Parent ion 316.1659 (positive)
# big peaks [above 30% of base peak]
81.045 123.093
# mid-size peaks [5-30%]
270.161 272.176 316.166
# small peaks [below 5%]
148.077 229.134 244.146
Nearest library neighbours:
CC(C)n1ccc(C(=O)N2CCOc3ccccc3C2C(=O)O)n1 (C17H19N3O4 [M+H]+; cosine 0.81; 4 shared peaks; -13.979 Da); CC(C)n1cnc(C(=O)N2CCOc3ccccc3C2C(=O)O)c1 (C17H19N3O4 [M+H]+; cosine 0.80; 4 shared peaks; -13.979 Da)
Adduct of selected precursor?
[M+H]+
Candidate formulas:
C9H23ClFN7O2 (+0.1 ppm), C17H21N3O3 (+1.1 ppm), C10H18FN9O2 (+5.9 ppm), C17H21F4N (-7.6 ppm), C15H20F3N3O (+8.8 ppm); 34 CHNOPSFCl formulas within 10 ppm
Based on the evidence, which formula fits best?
C17H21N3O3
Fragment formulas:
272.176 C16H22N3O+, 270.161 C16H20N3O+, 123.093 C7H11N2+, 81.045 C4H5N2+
Assigned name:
4-{[1-(propan-2-yl)-1H-pyrazol-3-yl]methyl}-2,3,4,5-tetrahydro-1,4-benzoxazepine-5-carboxylic acid
Suggested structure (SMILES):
CC(C)n1ccc(CN2CCOc3ccccc3C2C(=O)O)n1
Instrument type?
Bruker timsTOF Pro 2
Collision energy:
stepped 20/40/60 eV
CCS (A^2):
171.9
